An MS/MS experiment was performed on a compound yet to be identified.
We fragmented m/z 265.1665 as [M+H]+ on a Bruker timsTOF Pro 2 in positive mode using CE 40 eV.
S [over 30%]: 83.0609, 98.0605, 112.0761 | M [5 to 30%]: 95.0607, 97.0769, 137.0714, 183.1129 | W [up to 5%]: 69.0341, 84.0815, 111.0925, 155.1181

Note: [M+H]+ assumed; M = 265.1665 - 1.0073 = 264.1592 Da.
Accurate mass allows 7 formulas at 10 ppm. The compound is C13H20N4O2 (+2.3 ppm, 6 rings plus double bonds).
Key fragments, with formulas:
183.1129 C9H15N2O2+, loss of C4H6N2
155.1181 C8H15N2O+, loss of C5H6N2O
137.0714 C7H9N2O+, loss of C6H12N2O
112.0761 C6H10NO+, loss of C7H11N3O
98.0605 C5H8NO+, loss of C8H13N3O
97.0769 C5H9N2+, loss of C8H12N2O2
95.0607 C5H7N2+, loss of C8H14N2O2
83.0609 C4H7N2+, loss of C9H14N2O2
69.0341 C4H5O+, loss of C9H16N4O
Substructure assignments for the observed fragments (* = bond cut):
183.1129 *CCC(=O)N1CCNC(=O)C1(C)C
137.0714 *C(=O)CCn1cc(C)cn1
112.0761 *CCNC(=O)C(*)(C)C
98.0605 *CNC(=O)C(*)(C)C
The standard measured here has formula C13H20N4O2 and structure Cc1cnn(CCC(=O)N2CCNC(=O)C2(C)C)c1.
